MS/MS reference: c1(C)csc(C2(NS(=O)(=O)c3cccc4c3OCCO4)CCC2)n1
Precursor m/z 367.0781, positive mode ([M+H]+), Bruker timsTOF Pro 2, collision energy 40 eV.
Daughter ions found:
s above 30% of base peak: 137.0304 [C7H7NS+]	152.0540 [C8H10NS+]
m 5-30%: 154.0503
w below 5%: 112.0223 [C5H6NS+]	119.0737	150.0379 [C8H8NS+]
Collision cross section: 178.1
